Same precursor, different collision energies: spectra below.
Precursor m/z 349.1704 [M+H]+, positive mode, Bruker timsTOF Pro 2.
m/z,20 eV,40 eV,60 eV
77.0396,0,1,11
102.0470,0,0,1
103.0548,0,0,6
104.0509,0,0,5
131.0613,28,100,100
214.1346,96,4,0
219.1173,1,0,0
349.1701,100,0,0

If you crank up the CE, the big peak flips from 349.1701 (C17H25N4O2S+) to 131.0613 (C8H7N2+).
Formula: C17H24N4O2S
Smiles: O=S1(=O)CCN(C2CCN(Cc3ccc4cn[nH]c4c3)CC2)CC1
